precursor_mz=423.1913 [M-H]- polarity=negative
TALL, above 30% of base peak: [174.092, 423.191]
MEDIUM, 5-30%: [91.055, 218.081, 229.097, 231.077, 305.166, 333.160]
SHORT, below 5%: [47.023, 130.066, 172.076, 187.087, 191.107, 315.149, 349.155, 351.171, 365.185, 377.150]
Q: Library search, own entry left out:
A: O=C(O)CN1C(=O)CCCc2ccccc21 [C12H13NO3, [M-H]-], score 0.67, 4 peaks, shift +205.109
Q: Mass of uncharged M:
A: 424.1998
Q: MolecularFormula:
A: C24H28N2O5
Q: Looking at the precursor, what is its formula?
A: C24H27N2O5-
Q: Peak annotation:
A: 333.160 C21H21N2O2-; 231.077 C12H11N2O3-; 218.081 C12H12NO3-; 174.092 C11H12NO-; 91.055 C7H7-
Q: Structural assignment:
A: CCOC(=O)C(CCc1ccccc1)NC1CCc2ccccc2N(CC(=O)O)C1=O
Q: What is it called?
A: benazepril
Q: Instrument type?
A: Orbitrap ID-X
Q: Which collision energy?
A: NCE 20%
